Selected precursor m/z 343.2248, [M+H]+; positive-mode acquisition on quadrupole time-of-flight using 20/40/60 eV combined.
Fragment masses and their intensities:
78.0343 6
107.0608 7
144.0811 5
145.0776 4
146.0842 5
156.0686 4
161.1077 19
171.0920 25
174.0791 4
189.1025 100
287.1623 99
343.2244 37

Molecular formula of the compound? C18H26N6O. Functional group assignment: amide, aniline nitrogen, pyridine, pyrrolidine. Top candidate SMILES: CC1CN(c2ccccn2)CC1C(=O)NCc1ncnn1C(C)(C)C.
